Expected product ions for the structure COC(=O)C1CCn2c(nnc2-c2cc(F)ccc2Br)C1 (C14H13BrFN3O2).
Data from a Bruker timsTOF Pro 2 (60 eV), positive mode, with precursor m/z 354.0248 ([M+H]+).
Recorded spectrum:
78.035 23
79.053 10 C6H7+
93.051 9
122.039 16
136.044 7
148.033 6
166.064 11
174.056 12
184.058 9
186.071 7
199.950 100
201.065 9
214.079 31 C12H9FN3+
215.086 40
215.103 9
265.979 10
291.988 5 C12H8BrFN3+
294.004 66 C12H10BrFN3+
354.021 8 C14H14BrFN3O2+
CCS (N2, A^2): 166.0
